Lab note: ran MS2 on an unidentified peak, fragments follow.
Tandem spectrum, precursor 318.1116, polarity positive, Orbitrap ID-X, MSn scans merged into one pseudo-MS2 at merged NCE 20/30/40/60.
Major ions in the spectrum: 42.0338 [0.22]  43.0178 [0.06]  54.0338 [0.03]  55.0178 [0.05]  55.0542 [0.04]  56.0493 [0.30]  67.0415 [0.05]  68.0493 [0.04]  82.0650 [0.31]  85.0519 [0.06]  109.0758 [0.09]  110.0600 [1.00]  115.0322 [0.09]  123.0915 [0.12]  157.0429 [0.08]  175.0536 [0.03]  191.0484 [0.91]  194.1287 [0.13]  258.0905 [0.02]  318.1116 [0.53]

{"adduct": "[M+H]+", "neutral_mass": "317.1045", "precursor_ion": "C12H20N3O5S+", "formula": "C12H19N3O5S", "rdbe": "5", "groups": "carboxylic acid; sulfonamide; morpholine; imidazole", "smiles": "CCn1cc(S(=O)(=O)N2CCOC(CC(=O)O)C2)nc1C"}
